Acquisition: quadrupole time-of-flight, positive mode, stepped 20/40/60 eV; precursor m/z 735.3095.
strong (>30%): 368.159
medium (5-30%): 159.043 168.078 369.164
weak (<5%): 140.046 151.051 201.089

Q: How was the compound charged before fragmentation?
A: [2M+H]+
Q: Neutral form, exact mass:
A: 367.1508
Q: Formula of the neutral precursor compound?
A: C18H20F3N3O2
Q: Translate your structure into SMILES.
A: CC(C)C(NC(=O)c1cnn2c1OCCC2)c1cccc(C(F)(F)F)c1
